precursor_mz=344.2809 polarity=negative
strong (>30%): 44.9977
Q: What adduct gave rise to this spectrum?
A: [M+HCOO]-
Q: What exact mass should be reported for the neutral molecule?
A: 299.2824
Q: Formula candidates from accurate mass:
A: C18H37NO2 (+0.9 ppm)
Q: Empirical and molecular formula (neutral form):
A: C18H37NO2
Q: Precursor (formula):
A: C19H38NO4-
Q: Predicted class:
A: Organic acids and derivatives > Carboximidic acids and derivatives > Carboximidic acids
Q: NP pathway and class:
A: Fatty acids > Fatty amides
Q: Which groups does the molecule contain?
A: amide; alcohol; long alkyl chain
Q: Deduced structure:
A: C(C)CCCCCCCCCCCCCC(=O)NCCO
Q: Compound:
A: Palmitoylethanolamide
Q: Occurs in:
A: Caenorhabditis elegans
Q: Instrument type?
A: Orbitrap ID-X
Q: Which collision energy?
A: merged NCE 15/20/60
